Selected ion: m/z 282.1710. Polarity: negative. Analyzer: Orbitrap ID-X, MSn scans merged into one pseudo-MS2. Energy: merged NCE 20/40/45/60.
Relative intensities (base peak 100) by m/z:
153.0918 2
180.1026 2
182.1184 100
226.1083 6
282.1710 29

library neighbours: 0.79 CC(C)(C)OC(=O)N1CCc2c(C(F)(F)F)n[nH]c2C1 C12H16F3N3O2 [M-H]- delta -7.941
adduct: [M-H]-
formula: C15H25NO4
precursor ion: C15H24NO4-
fragments: 226.1083 C11H16NO4-; 182.1184 C10H16NO2-
smiles: CC(C)(C)OC(=O)N1CC2(CCC(CC(=O)O)CC2)C1
